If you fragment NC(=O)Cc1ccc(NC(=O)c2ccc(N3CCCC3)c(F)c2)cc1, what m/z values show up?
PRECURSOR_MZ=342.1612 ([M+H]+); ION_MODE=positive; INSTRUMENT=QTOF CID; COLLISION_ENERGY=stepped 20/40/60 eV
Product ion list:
abundant (>30%) at m/z 192.083 [C11H11FNO+], 342.162 [C19H21FN3O2+].
less abundant (5-30%) at m/z 122.041 [C7H5FN+], 150.036 [C8H5FNO+], 164.088 [C10H11FN+], 297.140 [C18H18FN2O+], 325.135 [C19H18FN2O2+].
low abundance (<5%) at m/z 109.046 [C7H6F+].
